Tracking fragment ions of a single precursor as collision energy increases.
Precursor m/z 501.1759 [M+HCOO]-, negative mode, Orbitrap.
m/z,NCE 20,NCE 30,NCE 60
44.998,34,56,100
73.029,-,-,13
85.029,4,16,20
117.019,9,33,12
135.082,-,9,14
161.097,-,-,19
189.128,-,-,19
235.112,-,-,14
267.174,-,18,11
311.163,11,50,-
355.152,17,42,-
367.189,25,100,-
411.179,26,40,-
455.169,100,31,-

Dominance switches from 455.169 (C25H27O8-) to 44.998 (CHO2-) across the collision energy range.
Major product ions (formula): 455.169 C25H27O8-; 411.179 C24H27O6-; 367.189 C23H27O4-; 355.152 C21H23O5-; 311.163 C20H23O3-; 189.128 C13H17O-; 161.097 C11H13O-; 135.082 C9H11O-. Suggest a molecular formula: C25H28O8. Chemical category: Furopyrans. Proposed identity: Dehydroaustinol. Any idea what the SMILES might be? C=C1C2(C=CC(=O)OC2(C)C)CCC2(C)C13OC14C(=O)OC(C)(C(=C)C12C(=O)OC4C)C3O. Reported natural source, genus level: Penicillium.
